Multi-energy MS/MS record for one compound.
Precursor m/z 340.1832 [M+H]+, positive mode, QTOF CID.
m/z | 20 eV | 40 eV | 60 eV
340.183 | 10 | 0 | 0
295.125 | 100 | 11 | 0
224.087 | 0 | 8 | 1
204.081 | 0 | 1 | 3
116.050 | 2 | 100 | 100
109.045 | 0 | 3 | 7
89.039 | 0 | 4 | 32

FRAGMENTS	295.125 C18H16FN2O+, 89.039 C7H5+
FORMULA	C20H22FN3O
SMILES	CN(C)CCN(Cc1cccc(C#N)c1)C(=O)Cc1ccc(F)cc1
